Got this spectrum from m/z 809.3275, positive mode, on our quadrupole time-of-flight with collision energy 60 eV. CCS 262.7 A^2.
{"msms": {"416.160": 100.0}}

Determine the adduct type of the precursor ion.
[2M+Na]+
What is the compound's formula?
C22H23N3O4
